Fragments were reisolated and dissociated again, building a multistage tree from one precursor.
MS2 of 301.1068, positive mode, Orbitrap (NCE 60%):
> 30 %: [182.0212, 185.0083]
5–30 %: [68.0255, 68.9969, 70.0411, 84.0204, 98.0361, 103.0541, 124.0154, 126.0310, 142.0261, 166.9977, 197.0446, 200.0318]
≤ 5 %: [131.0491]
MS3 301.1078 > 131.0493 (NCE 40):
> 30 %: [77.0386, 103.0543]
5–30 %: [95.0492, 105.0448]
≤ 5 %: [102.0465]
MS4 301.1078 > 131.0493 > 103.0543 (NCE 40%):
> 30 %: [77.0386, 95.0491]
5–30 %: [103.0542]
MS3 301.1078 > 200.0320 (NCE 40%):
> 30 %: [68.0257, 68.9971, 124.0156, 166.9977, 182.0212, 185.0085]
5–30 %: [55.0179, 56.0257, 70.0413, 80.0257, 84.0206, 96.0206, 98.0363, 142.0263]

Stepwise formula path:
C17H17O5+ -(C8H10O4)-> C9H7O+ -(CO)-> C8H7+
Question: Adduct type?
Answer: [M+H]+
Question: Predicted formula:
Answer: C17H16O5
Question: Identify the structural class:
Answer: Linear 1,3-diarylpropanoids / Cinnamylphenols
Question: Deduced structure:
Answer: COc1cc(O)c(O)c(OC)c1C(=O)C=Cc1ccccc1
